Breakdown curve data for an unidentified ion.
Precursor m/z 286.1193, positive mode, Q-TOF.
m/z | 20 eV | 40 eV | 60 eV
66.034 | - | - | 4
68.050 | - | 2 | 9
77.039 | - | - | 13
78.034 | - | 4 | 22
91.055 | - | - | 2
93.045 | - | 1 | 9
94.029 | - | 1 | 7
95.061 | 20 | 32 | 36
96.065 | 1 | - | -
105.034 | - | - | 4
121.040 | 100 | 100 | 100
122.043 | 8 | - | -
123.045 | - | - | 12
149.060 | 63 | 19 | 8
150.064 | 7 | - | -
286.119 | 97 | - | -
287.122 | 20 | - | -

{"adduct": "[M+H]+", "fragments": "149.060 C9H9O2+, 123.045 C7H7O2+, 121.040 C6H5N2O+, 95.061 C5H7N2+, 78.034 C5H4N+, 77.039 C6H5+", "formula": "C15H15N3O3", "smiles": "O=C(NCc1ccc2c(c1)OCCO2)Nc1cccnc1", "name": "3-[(2,3-dihydro-1,4-benzodioxin-6-yl)methyl]-1-(pyridin-3-yl)urea"}
